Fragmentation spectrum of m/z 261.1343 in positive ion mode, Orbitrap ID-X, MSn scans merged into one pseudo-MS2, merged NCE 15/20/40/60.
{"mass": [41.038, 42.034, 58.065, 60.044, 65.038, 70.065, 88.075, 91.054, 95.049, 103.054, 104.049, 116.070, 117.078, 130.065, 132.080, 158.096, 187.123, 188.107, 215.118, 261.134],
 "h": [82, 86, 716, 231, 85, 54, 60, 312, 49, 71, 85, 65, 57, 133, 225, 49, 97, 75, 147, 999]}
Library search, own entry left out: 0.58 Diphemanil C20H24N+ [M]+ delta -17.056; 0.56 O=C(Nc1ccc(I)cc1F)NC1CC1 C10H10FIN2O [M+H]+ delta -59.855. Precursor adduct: [M+H]+. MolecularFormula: C13H16N4O2. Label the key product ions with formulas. 116.070 C5H10NO2+; 60.044 C2H6NO+; 58.065 C3H8N+; 42.034 C2H4N+; 41.038 C3H5+. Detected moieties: amide, alcohol, benzene ring. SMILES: CC(O)CNC(=O)Cn1cc(-c2ccccc2)nn1.
